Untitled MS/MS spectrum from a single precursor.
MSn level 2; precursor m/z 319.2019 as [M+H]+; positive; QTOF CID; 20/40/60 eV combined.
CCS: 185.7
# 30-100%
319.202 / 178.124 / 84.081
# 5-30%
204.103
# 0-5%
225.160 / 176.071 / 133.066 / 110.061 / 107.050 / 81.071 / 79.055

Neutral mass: 318.1943. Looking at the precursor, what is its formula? C18H27N2O3+. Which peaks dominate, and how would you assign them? 204.103 C12H14NO2+, 178.124 C11H16NO+, 84.081 C5H10N+, 81.071 C6H9+. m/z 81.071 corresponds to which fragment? C6H9+. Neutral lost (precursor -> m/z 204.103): C6H13NO. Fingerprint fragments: 84.081 = tetrahydropyridinium (piperidine type). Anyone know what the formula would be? C18H26N2O3. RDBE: 7. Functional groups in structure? alcohol; urea; benzene ring; piperidine. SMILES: O=C(NC1CCC(O)CC1)N1CCC(Oc2ccccc2)CC1.
